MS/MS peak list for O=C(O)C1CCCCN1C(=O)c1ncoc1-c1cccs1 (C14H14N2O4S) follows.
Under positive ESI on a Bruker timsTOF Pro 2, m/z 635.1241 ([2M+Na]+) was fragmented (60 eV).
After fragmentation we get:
98.0961:8 106.0634:9 135.0440:12 217.9888:100
